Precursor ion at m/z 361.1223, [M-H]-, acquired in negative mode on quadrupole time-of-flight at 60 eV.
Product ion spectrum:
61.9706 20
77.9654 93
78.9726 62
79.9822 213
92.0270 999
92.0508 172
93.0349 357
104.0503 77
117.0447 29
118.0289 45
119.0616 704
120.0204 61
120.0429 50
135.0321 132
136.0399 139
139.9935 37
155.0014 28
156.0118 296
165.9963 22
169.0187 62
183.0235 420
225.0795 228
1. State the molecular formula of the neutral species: C18H22N2O4S
2. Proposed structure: CC(C)COc1ccc(C(=O)NCc2ccc(S(N)(=O)=O)cc2)cc1
